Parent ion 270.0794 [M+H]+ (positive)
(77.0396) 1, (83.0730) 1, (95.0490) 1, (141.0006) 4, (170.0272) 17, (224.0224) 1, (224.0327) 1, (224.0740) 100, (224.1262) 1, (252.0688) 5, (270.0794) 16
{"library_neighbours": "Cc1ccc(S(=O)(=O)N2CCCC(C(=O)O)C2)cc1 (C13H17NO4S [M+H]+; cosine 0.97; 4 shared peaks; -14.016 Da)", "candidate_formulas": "C12H15NO4S (-0.2 ppm), C15H12ClN3 (+0.6 ppm), C10H9F2N5O2 (-1.1 ppm); 11 CHNOPSFCl formulas within 5 ppm", "formula": "C12H15NO4S", "groups": "carboxylic acid; sulfonamide; benzene ring; piperidine", "smiles": "O=C(O)C1CCCN(S(=O)(=O)c2ccccc2)C1", "instrument": "Orbitrap ID-X", "collision_energy": "NCE 20"}
